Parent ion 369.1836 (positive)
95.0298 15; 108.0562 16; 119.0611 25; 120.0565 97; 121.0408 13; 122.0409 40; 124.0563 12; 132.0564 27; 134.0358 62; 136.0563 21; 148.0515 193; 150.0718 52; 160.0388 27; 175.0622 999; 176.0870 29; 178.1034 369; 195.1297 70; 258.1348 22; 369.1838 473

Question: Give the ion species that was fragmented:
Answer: [M+H]+
Question: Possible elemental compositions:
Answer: C11H23ClF2N10 (-0.1 ppm), C19H21FN6O (+0.6 ppm), C19H29FN2S2 (+1.9 ppm), C10H24F4N6O4 (-8.7 ppm); 67 CHNOPSFCl formulas within 10 ppm
Question: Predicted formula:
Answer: C19H21FN6O
Question: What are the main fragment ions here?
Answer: 178.1034 C11H13FN+, 175.0622 C8H7N4O+, 148.0515 C7H6N3O+
Question: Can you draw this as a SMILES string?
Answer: Cn1cc(-c2n[nH]cc2C(=O)NC2CCCN(c3cccc(F)c3)C2)cn1
Question: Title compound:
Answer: N-[1-(3-fluorophenyl)piperidin-3-yl]-1'-methyl-1H,1'H-[3,4'-bipyrazole]-4-carboxamide
Question: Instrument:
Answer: Bruker timsTOF Pro 2
Question: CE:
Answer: 20/40/60 eV combined
Question: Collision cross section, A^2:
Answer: 190.1
